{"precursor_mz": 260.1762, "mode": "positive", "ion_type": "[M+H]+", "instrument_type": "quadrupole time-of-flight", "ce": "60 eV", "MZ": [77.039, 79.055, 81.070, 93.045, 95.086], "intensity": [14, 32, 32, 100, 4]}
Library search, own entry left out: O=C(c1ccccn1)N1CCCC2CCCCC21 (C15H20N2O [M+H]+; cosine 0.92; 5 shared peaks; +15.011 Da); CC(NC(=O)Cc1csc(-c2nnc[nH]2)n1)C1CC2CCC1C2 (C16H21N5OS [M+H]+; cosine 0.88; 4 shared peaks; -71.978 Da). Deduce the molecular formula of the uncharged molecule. C15H21N3O. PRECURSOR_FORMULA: C15H22N3O+. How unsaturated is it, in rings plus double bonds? 7. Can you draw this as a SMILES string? Cc1nccc(C(=O)N2CCCC3CCCCC32)n1.
